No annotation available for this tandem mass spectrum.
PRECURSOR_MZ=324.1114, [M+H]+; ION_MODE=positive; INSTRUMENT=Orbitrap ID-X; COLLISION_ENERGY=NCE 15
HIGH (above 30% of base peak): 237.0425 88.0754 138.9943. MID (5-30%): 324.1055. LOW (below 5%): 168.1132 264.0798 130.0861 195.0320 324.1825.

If [M+H]+ is correct, the neutral compound is 324.1114 - 1.0073 = 323.1041 Da.
Of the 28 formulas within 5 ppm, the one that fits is C15H18ClN3O3 (+1.4 ppm, RDBE 8).
Assigned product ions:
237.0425 C11H10ClN2O2+, loss of morpholine (C4H9NO)
168.1132 C8H14N3O+, loss of C7H5ClO2
138.9943 C7H4ClO+, loss of C8H15N3O2
88.0754 C4H10NO+, loss of C11H9ClN2O2
Cleaved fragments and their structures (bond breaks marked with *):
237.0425 *C(=O)CC(C)=NNC(=O)c1ccc(Cl)cc1
138.9943 *C(=O)c1ccc(Cl)cc1
88.0754 *N1CCOCC1
Identified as c1cc(Cl)ccc1C(=O)NN=C(C)CC(=O)N1CCOCC1 (molecular formula C15H18ClN3O3).
Can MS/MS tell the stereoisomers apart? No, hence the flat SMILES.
